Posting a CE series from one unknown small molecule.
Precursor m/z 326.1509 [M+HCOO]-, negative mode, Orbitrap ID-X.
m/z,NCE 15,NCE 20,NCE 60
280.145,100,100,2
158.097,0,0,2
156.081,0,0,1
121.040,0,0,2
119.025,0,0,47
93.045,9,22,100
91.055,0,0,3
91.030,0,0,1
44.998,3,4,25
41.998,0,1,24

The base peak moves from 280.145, C17H18N3O-, at the lowest energy to 93.045, C5H5N2-, at the highest.
Fragments	280.145 C17H18N3O-; 119.025 C6H3N2O-; 93.045 C5H5N2-; 41.998 CNO-
Formula	C17H19N3O
Smiles	O=C(Nc1ccncc1)N1CCC(Cc2ccccc2)C1
